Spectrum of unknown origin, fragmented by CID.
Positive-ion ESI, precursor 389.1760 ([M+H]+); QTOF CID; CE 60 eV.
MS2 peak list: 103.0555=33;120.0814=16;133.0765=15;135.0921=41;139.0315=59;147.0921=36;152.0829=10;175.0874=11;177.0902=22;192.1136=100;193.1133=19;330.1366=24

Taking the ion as [M+H]+, the neutral mass is 389.1760 - 1.0073 = 388.1687 Da.
Formula: C20H25ClN4O2, +5.5 ppm, RDBE 10 (one of 108 candidates at 10 ppm).
What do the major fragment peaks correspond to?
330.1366 C18H21ClN3O+, loss of C2H5NO
192.1136 C10H14N3O+, loss of C10H12ClNO
147.0921 C9H11N2+, loss of C11H15ClN2O2
139.0315 C8H8Cl+, loss of C12H18N4O2
135.0921 C8H11N2+, loss of C12H15ClN2O2
120.0814 C8H10N+, loss of C12H16ClN3O2
103.0555 C8H7+, loss of C12H19ClN4O2
Which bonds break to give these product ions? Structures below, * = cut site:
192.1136 *n1cnc2c1CCNC21CCOCC1
139.0315 *C(C)c1ccc(Cl)cc1
120.0814 *NC(C)c1ccc(*)cc1
103.0555 *c1ccc(C(*)C)cc1
We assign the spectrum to N-[1-(4-chlorophenyl)ethyl]-2-{1,5,6,7-tetrahydrospiro[imidazo[4,5-c]pyridine-4,4'-oxan]-1-yl}acetamide, formula C20H25ClN4O2, SMILES C12(CCOCC1)NCCc1c2ncn1CC(=O)NC(C)c1ccc(Cl)cc1.
